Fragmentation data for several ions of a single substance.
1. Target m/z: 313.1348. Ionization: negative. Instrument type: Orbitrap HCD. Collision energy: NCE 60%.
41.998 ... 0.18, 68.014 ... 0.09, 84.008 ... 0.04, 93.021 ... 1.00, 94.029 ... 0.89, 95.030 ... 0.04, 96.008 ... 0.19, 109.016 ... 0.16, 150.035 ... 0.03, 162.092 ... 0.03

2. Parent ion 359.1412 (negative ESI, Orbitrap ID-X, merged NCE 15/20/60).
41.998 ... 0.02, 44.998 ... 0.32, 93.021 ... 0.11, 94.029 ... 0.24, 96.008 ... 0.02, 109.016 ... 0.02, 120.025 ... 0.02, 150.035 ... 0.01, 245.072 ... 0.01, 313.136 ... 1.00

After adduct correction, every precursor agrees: 314.1421 from 313.1348 as [M-H]-, 314.1430 from 359.1412 as [M+HCOO]-.
- So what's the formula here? C18H19FN2O2
- Label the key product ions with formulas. from the [M-H]- precursor, 162.092 C10H12NO-, 95.030 C6H4F-, 94.029 C5H4NO-, 93.021 C5H3NO-, 41.998 CNO-
- 2D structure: O=C(NCc1ccc(F)cc1)c1ccnc(OC2CCCC2)c1
